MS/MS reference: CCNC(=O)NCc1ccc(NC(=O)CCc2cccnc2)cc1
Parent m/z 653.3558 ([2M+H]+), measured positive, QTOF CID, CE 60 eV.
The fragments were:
104.060 [2]; 106.066 [100]; 133.078 [5]; 151.077 [5]; 227.117 [7]; 239.109 [6]; 239.116 [5]; 282.123 [3]
